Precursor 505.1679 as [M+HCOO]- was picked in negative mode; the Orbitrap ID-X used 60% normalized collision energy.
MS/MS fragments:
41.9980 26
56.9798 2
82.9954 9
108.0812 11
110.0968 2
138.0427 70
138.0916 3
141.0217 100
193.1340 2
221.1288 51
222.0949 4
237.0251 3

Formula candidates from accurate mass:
C23H29ClN4O2S (-0.6 ppm), C14H33N6O5PS2 (+1.2 ppm), C18H32ClF2N2O5P (-1.8 ppm); 131 CHNOPSFCl formulas within 5 ppm
Formula:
C23H29ClN4O2S
Assign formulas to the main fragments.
222.0949 C12H16NOS-, 221.1288 C12H17N2O2-, 108.0812 C7H10N-, 41.9980 CNO-
Informative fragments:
41.9980 = cyanate
Hydrogen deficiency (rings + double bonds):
11
Which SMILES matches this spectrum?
Cc1ncc(Cl)cc1NCc1ccc(C(=O)NC(CC2CCCC2)C(=O)NC2CC2)s1
